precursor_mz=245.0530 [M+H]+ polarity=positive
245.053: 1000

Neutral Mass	244.0460
Candidate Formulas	C10H7F3N2O2 (-1.0 ppm), C8H12N4OS2 (+1.9 ppm), C6H13ClN2O6 (-2.0 ppm), C12H11ClF2O (-3.8 ppm); 15 CHNOPSFCl formulas within 5 ppm
Formula	C10H7F3N2O2
Instrument	Orbitrap ID-X
Collision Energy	NCE 20%
